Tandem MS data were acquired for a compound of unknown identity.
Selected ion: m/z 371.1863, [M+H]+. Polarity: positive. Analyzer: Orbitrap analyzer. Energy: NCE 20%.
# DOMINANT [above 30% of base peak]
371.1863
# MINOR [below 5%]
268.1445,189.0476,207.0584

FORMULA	C23H22N4O
SMILES	c1ccc(Nc2c(-c3ccc(N4CCOCC4)cc3)nc3ccccn23)cc1
